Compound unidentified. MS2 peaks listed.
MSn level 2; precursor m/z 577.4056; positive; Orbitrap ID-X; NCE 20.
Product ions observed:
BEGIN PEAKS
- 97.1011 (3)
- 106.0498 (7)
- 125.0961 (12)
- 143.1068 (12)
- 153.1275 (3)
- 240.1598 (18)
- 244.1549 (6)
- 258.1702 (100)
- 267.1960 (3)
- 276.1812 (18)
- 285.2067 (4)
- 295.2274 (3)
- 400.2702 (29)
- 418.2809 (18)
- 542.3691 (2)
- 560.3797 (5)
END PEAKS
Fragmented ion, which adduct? [M+NH4]+. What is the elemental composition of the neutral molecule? C29H53NO9. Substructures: carboxylic acid, ester, amide, alcohol. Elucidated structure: O=C(O)C(CO)NC(=O)CC(CCCCC(C)C)OC(=O)CC(CCC(C)C)OC(=O)CC(O)CCC(C)C.
